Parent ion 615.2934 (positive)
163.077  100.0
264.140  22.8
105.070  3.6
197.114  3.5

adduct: [2M+H]+
formula: C16H21NO5
groups: carboxylic acid; amide; methoxy; benzene ring; morpholine
smiles: O1CCN(C(=O)c2cc(C)c(OC)c(C)c2)C(CC(=O)O)C1
instrument: Bruker timsTOF Pro 2
collision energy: 60 eV
ccs: 235.7
